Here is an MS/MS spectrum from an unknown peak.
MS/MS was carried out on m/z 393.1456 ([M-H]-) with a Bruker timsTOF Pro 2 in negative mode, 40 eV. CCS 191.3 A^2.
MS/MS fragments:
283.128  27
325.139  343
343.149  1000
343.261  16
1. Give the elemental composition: C20H24F2N2O2S
2. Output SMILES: S(c1ccccc1NC(=O)C12CC3CC(CC(NC(C)=O)(C3)C1)C2)C(F)F
